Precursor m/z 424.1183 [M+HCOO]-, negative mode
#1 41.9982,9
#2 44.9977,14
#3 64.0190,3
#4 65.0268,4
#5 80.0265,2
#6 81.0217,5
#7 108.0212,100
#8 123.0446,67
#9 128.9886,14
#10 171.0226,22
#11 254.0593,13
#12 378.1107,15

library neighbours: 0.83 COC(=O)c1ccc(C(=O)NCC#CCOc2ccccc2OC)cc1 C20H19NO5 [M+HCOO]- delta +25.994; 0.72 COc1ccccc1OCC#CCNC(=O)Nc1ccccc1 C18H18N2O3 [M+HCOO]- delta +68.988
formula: C17H21N3O5S
fragments: 171.0226 C6H7N2O2S-, 128.9886 C4H3NO2S-, 123.0446 C7H7O2-
rdbe: 9
groups: lactam; methoxy; sulfonamide; benzene ring
smiles: COc1ccccc1OCCNS(=O)(=O)c1cc2n(c1)CCCNC2=O
instrument: Orbitrap ID-X, MSn scans merged into one pseudo-MS2
collision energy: NCE 15/20/40/60 merged
